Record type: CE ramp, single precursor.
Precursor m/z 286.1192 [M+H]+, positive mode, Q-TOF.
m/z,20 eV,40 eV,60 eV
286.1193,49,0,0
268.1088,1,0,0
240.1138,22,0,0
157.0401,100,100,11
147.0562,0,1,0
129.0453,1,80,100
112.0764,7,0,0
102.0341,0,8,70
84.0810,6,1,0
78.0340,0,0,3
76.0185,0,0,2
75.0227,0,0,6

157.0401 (C9H5N2O+) dominates at low energy and 129.0453 (C8H5N2+) at high energy.
From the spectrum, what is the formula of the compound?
C15H15N3O3
Putative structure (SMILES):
CC1(C(=O)O)CCN(C(=O)c2ccc3nccnc3c2)C1
Proper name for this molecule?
3-methyl-1-(quinoxaline-6-carbonyl)pyrrolidine-3-carboxylic acid
